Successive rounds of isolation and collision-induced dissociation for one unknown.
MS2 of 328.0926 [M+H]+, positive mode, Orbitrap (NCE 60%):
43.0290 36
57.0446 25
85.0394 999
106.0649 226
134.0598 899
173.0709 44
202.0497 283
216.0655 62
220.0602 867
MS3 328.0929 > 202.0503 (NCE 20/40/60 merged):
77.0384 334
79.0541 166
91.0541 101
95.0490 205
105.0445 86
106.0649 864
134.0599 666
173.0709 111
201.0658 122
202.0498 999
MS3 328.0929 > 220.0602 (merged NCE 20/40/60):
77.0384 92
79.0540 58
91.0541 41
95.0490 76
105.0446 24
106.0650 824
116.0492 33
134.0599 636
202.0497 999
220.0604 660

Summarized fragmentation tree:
C16H14N3O5+ -(C5H6N2O2)-> C11H8NO3+
1. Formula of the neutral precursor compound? C16H13N3O5
2. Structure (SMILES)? CC(=O)Oc1c(C(=O)c2nnc(C)o2)c(=O)n(C)c2ccccc12
